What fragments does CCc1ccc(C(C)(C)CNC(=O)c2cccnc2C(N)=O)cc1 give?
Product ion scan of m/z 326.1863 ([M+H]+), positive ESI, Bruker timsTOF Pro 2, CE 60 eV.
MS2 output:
119.086 | 100
91.055 | 59
93.045 | 55
117.070 | 24
121.040 | 16
104.062 | 13
105.070 | 11
149.035 | 11
